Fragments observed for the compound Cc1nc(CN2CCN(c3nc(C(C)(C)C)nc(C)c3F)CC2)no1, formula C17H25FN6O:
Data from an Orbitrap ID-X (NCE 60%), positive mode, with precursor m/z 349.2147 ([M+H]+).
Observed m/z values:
peak_mz = 56.049 | height = 110 | ion = C3H6N+
peak_mz = 80.049 | height = 114 | ion = C5H6N+
peak_mz = 82.065 | height = 298 | ion = C5H8N+
peak_mz = 154.077 | height = 52 | ion = C7H9FN3+
peak_mz = 180.093 | height = 91 | ion = C9H11FN3+
peak_mz = 183.129 | height = 77
peak_mz = 184.124 | height = 217 | ion = C9H15FN3+
peak_mz = 189.126 | height = 95
peak_mz = 195.116 | height = 186
peak_mz = 196.124 | height = 181 | ion = C10H15FN3+
peak_mz = 210.140 | height = 999 | ion = C11H17FN3+
peak_mz = 221.074 | height = 63
peak_mz = 222.140 | height = 56 | ion = C12H17FN3+
peak_mz = 236.156 | height = 441 | ion = C13H19FN3+
peak_mz = 245.176 | height = 116 | ion = C14H21N4+
peak_mz = 265.183 | height = 60 | ion = C14H22FN4+
